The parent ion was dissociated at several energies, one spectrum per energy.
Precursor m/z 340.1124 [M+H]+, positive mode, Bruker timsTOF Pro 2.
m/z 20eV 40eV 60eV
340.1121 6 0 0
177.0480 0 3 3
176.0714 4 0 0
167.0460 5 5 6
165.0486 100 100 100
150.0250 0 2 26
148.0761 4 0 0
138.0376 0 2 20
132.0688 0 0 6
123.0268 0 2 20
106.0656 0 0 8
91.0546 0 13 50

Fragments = 165.0486 C8H9N2S+, 150.0250 C7H6N2S+, 91.0546 C7H7+
Formula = C18H17N3O2S
Smiles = N(C(=O)CNC(=O)Cc1ccccc1)c1nc2c(C)cccc2s1
Name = N-{[(4-methyl-1,3-benzothiazol-2-yl)carbamoyl]methyl}-2-phenylacetamide
